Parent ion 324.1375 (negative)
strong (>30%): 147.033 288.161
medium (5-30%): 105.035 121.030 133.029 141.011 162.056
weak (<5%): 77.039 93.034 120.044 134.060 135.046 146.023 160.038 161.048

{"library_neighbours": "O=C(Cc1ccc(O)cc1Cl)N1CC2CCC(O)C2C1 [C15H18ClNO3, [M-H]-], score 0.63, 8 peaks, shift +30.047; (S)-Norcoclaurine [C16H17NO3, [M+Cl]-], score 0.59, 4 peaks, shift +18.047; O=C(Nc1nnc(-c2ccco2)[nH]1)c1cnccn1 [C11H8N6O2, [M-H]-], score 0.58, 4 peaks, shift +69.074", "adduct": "[M-H]-", "candidate_formulas": "C17H24ClNO3 (+0.9 ppm), C18H19F4N (-1.8 ppm), C23H19NO (-5.8 ppm), C12H24FN3O4S (-7.3 ppm); 38 CHNOPSFCl formulas within 10 ppm", "formula": "C17H24ClNO3", "fragments": "288.161 C17H22NO3-; 162.056 C9H8NO2-; 147.033 C8H5NO2-; 146.023 C8H4NO2-; 141.011 C7H6ClO-; 135.046 C8H7O2-; 133.029 C8H5O2-; 105.035 C7H5O-", "neutral_losses": "ClH (hydrogen chloride) to 288.161", "name": "2-(2-chloro-4-hydroxyphenyl)-N-(2-cyclohexyl-2-hydroxypropyl)acetamide", "smiles": "CC(O)(CNC(=O)Cc1ccc(O)cc1Cl)C1CCCCC1", "instrument": "Bruker timsTOF Pro 2", "collision_energy": "40 eV", "ccs": "176.2"}
